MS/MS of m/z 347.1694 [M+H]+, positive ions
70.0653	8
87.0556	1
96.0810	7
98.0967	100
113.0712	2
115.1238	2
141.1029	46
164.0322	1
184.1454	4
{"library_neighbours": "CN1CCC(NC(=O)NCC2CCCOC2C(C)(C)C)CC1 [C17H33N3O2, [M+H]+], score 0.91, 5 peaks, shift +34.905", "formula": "C15H21F3N4O2", "smiles": "CN1CCC(NC(=O)NCCOc2ccc(C(F)(F)F)cn2)CC1", "instrument": "Bruker timsTOF Pro 2", "collision_energy": "40 eV", "ccs": "178.9"}
